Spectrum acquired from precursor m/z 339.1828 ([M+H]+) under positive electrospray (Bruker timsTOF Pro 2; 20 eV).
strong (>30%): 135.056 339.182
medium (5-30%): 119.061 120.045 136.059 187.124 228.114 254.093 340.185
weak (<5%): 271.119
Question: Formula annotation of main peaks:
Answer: 135.056 C7H7N2O+; 120.045 C7H6NO+; 119.061 C7H7N2+
Question: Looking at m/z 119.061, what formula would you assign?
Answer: C7H7N2+
Question: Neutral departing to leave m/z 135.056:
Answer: C12H16N2O
Question: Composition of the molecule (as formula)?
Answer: C19H22N4O2
Question: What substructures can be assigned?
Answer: amide; benzene ring; pyrazole
Question: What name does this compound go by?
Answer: N-[4-(cyclopentylcarbamoyl)phenyl]-4H,5H,6H-pyrrolo[1,2-b]pyrazole-2-carboxamide
Question: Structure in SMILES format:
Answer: O=C(NC1CCCC1)c1ccc(NC(=O)c2cc3n(n2)CCC3)cc1
